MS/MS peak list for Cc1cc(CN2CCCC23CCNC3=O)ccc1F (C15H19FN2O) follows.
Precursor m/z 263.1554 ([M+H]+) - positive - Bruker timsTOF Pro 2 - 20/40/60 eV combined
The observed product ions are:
# S (30-100%)
123.0612 [C8H8F+]
# M (5-30%)
263.1561 [C15H20FN2O+],139.0874 [C7H11N2O+],77.0392,103.0548 [C8H7+]
# W (0-5%)
97.0454 [C6H6F+],94.0656 [C6H8N+],84.0812 [C5H10N+]
